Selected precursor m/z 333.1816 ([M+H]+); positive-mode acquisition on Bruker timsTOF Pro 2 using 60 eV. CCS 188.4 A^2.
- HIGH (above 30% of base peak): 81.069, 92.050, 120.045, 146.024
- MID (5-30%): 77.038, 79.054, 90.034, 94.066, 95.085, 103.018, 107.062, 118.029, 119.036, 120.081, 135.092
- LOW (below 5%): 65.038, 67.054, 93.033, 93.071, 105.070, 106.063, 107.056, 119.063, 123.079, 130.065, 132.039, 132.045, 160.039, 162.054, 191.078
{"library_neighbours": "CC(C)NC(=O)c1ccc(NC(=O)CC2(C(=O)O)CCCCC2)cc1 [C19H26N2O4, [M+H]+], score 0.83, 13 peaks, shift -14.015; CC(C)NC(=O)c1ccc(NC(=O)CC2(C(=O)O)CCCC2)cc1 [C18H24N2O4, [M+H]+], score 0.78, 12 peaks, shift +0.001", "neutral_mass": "332.1736", "candidate_formulas": "C18H24N2O4 (+2.2 ppm), C12H26F2N2O6 (-4.7 ppm), C8H26Cl2N10 (+7.3 ppm), C16H23F3N2O2 (+9.5 ppm), C23H24O2 (-10.0 ppm); 35 CHNOPSFCl formulas within 10 ppm", "formula": "C18H24N2O4", "precursor_ion": "C18H25N2O4+", "fragments": "146.024 C8H4NO2+; 135.092 C8H11N2+; 120.045 C7H6NO+; 92.050 C6H6N+; 81.069 C6H9+", "groups": "carboxylic acid; amide; benzene ring", "smiles": "CCNC(=O)c1ccc(NC(=O)CC2(C(=O)O)CCCCC2)cc1"}
